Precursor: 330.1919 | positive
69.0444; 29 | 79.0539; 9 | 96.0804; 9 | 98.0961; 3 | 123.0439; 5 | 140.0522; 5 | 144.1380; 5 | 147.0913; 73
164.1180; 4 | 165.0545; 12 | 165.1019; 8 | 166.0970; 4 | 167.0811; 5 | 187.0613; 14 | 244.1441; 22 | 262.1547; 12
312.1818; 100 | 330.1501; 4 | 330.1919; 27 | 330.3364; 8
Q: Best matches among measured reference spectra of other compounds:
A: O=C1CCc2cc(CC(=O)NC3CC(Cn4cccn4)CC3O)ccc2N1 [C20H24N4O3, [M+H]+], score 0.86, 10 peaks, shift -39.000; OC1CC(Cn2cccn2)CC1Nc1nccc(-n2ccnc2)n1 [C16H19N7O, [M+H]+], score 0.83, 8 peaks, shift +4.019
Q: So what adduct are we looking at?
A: [M+H]+
Q: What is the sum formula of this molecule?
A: C17H23N5O2
Q: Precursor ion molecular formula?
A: C17H24N5O2+
Q: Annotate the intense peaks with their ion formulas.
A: 312.1818 C17H22N5O+, 262.1547 C14H20N3O2+, 244.1441 C14H18N3O+, 147.0913 C9H11N2+, 69.0444 C3H5N2+
Q: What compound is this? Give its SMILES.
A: O=C(NC1CC(Cn2cccn2)CC1O)c1[nH]ncc1C1CCC1
Q: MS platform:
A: Orbitrap ID-X
Q: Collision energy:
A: 20% (normalized)
